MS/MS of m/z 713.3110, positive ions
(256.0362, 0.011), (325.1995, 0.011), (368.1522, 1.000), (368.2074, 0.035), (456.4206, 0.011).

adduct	[2M+Na]+
formula	C17H20FN5O2
instrument	Bruker timsTOF Pro 2
collision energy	60 eV
ccs	269.6
